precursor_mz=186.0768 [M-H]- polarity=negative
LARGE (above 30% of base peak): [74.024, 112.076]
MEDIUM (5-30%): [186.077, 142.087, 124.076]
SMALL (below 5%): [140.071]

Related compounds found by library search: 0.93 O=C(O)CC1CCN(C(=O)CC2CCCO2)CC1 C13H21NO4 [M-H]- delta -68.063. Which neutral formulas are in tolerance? C8H13NO4 (-2.0 ppm). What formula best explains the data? C8H13NO4. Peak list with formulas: 142.087 C7H12NO2-; 112.076 C6H10NO-; 74.024 C2H4NO2-. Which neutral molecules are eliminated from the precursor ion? CO2 (carbon dioxide) to 142.087. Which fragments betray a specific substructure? 74.024 = glycinate. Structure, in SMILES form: O=C(O)CNC(=O)C1CCOCC1. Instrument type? Orbitrap ID-X. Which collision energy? 30% (normalized).
